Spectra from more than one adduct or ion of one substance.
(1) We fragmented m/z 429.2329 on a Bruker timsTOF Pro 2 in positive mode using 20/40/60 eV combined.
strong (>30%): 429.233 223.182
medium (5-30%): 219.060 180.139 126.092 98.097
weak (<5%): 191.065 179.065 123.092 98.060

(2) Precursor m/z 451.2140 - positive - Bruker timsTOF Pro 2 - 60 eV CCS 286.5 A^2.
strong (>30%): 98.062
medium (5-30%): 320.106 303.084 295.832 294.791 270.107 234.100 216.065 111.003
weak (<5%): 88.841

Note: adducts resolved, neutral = 428.2256 from 429.2329 as [M+H]+, 428.2248 from 451.2140 as [M+Na]+.
Question: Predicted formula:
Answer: C23H32N4O2S
Question: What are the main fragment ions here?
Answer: from the [M+H]+ precursor, 223.182 C13H23N2O+, 219.060 C11H11N2OS+, 180.139 C11H18NO+, 126.092 C7H12NO+, 98.097 C6H12N+
Question: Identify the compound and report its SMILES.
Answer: CCN(C(=O)CN1CCCC(C(=O)NC2CCCCC2)C1)c1nc2ccccc2s1
Question: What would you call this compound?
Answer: 1-{[(1,3-benzothiazol-2-yl)(ethyl)carbamoyl]methyl}-N-cyclohexylpiperidine-3-carboxamide
